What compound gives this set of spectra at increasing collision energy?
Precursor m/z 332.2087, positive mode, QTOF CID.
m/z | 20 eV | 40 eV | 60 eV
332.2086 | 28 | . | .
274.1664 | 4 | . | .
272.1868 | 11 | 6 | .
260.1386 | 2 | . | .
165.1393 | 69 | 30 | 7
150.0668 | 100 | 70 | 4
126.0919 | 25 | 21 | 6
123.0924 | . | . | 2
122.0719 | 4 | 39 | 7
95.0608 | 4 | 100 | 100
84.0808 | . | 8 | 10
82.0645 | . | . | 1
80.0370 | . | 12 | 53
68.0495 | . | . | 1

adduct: [M+H]+
fragments: 272.1868 C15H22N5+, 165.1393 C10H17N2+, 150.0668 C7H8N3O+, 126.0919 C7H12NO+, 122.0719 C6H8N3+, 80.0370 C4H4N2+
formula: C17H25N5O2
smiles: CC(=O)N(CC1CCCN1C(=O)c1cnc(N(C)C)cn1)C1CC1
